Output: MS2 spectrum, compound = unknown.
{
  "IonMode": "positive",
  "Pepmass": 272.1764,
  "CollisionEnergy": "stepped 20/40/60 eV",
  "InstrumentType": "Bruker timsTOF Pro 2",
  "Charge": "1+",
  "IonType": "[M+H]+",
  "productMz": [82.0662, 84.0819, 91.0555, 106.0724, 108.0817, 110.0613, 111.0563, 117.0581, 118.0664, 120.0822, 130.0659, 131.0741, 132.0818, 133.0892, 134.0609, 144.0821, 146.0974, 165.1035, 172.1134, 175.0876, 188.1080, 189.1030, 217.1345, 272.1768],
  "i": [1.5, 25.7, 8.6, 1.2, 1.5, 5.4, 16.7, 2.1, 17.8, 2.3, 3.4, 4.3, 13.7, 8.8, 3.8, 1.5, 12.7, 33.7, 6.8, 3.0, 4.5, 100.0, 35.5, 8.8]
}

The [M+H]+ assignment implies a neutral mass of 272.1764 - 1.0073 = 271.1691 Da.
The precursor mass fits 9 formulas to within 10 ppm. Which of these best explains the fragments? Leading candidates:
C13H22FN3O2 -1.8 ppm, 33%
C16H21N3O +2.4 ppm, 100%
C11H21F4N3 +7.2 ppm, 54%
C9H18FN9 +8.1 ppm, 90%
C13H25N3OS -10.0 ppm, 33%
m/z 111.0563 -> C5H7N2O+ (from C16H21N3O); no match within C9H18FN9.
Scoring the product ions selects C16H21N3O (mass error +2.4 ppm, RDBE 8).
Breaking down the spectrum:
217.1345 C13H17N2O+, loss of C3H5N
189.1030 C11H13N2O+, loss of C5H9N
165.1035 C9H13N2O+, loss of C7H9N
132.0818 C9H10N+, loss of C7H12N2O
118.0664 C8H8N+, loss of C8H14N2O
111.0563 C5H7N2O+, loss of C11H15N
84.0819 C5H10N+, loss of C11H12N2O; tetrahydropyridinium (piperidine type)
Candidate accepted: C#CCNC(=O)N1CCC(Nc2cccc(C)c2)CC1, C16H21N3O.
